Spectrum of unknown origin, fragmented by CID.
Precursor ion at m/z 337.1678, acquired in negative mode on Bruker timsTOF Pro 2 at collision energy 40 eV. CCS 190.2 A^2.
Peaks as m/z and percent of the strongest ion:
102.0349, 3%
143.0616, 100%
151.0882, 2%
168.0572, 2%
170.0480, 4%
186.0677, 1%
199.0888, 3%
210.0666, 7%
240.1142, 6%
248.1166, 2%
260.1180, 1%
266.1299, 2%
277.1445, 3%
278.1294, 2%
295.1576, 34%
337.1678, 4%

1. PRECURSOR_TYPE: [M-H]-
2. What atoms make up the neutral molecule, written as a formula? C19H22N4O2
3. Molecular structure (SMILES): CC(=O)N1CCCC1C1(NC(=O)c2cc(-c3ccccc3)[nH]n2)CC1
4. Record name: N-[1-(1-acetylpyrrolidin-2-yl)cyclopropyl]-5-phenyl-1H-pyrazole-3-carboxamide
